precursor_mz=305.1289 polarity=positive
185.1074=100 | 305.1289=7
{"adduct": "[M+H]+", "candidate_formulas": "C19H16N2O2 (+1.5 ppm), C7H19F2N6O3P (-2.7 ppm), C16H20ClF3 (+3.5 ppm), C11H20N4O4S (+3.6 ppm), C14H17ClN6 (+4.3 ppm); 23 CHNOPSFCl formulas within 5 ppm", "formula": "C19H16N2O2", "rdbe": "13", "smiles": "c1ccc(O)c(C(=O)Nc2ccc(Cc3ccncc3)cc2)c1", "instrument": "Orbitrap ID-X", "collision_energy": "NCE 30%"}
